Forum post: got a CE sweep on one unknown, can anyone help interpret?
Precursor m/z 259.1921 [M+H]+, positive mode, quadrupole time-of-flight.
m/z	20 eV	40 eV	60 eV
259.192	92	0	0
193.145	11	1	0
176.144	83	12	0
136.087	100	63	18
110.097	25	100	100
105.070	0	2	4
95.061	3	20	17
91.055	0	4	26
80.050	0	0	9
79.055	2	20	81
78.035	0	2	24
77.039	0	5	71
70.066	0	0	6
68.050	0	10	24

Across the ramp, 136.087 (C7H10N3+) is the base peak at the low end and 110.097 (C7H12N+) at the high end.
Q: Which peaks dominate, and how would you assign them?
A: 193.145 C10H17N4+, 176.144 C12H18N+, 136.087 C7H10N3+, 110.097 C7H12N+, 95.061 C5H7N2+, 91.055 C7H7+, 79.055 C6H7+, 77.039 C6H5+
Q: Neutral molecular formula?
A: C15H22N4
Q: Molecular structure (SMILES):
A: Cc1nnc2n1CCCC2NCC1CC2C=CC1C2
